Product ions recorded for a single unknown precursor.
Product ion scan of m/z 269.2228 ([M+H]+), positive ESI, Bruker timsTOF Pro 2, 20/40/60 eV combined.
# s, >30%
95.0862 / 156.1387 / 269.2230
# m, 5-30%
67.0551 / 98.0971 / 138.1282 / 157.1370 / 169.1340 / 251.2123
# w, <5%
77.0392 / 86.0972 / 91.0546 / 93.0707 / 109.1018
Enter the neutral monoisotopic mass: 268.2151. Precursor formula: C15H29N2O2+. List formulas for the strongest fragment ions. 251.2123 C15H27N2O+; 169.1340 C9H17N2O+; 156.1387 C9H18NO+; 138.1282 C9H16N+; 95.0862 C7H11+. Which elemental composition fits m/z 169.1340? C9H17N2O+. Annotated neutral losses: H2O (water) to 251.2123. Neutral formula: C15H28N2O2. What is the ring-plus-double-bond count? 3. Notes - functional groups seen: amide, alcohol, secondary amine. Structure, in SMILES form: CC(NCC1CCCCC1O)C(=O)NC1CCCC1.
